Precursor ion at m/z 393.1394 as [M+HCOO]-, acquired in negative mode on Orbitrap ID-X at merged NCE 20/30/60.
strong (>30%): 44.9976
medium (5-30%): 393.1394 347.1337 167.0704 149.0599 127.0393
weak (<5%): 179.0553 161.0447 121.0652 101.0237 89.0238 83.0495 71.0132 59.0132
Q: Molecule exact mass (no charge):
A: 348.1420
Q: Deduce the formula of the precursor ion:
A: C16H25O11-
Q: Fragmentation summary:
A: 347.1337 C15H23O9-; 167.0704 C9H11O3-; 161.0447 C6H9O5-; 149.0599 C9H9O2-; 127.0393 C6H7O3-; 121.0652 C8H9O-; 44.9976 CHO2-
Q: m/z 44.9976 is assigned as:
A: CHO2-
Q: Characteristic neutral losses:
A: CH2O2 (formic acid from the adduct) to 347.1337
Q: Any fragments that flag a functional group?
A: 59.0132 = acetate or sugar cross-ring ion
Q: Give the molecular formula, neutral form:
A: C15H24O9
Q: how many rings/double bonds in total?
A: 4
Q: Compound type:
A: Lipids and lipid-like molecules / Prenol lipids
Q: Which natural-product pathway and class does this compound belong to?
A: Terpenoids > Monoterpenoids > Iridoids monoterpenoids
Q: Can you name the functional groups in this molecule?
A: alcohol; glycoside
Q: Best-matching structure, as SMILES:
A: CC1(O)CC(O)C2C=COC(OC3OC(CO)C(O)C(O)C3O)C21
Q: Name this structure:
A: Ajugol
